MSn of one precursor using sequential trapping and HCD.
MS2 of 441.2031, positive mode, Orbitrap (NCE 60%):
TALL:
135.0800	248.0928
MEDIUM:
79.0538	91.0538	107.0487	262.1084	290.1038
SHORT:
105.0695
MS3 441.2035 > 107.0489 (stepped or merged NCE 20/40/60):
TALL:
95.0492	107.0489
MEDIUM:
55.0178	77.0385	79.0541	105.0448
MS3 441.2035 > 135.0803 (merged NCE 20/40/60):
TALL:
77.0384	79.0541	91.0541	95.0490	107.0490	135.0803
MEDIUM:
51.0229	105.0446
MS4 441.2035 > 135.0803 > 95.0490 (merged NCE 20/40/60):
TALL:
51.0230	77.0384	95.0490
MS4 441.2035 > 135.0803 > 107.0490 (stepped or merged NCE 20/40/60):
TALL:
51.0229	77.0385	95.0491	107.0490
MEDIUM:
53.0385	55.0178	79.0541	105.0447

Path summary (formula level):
C25H25N6O2+ -(C18H18N6O)-> C7H7O+
C25H25N6O2+ -(C16H14N6O)-> C9H11O+ -(C3H4)-> C6H7O+
C25H25N6O2+ -(C16H14N6O)-> C9H11O+ -(C2H4)-> C7H7O+
Precursor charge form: [M+H]+
Formula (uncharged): C25H24N6O2
Structure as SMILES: CCOc1cccc(CNC(=O)CCc2nnc3c4cc(-c5ccccc5)nn4ccn23)c1
